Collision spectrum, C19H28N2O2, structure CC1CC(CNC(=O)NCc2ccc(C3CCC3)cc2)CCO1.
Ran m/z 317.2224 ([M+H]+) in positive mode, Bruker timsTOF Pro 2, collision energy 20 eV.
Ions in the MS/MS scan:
317.223=16 [C19H29N2O2+]
162.128=2 [C11H16N+]
145.102=100 [C11H13+]
130.123=56 [C7H16NO+]
117.070=7 [C9H9+]
113.097=17 [C7H13O+]
95.086=14 [C7H11+]
CCS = 181.9
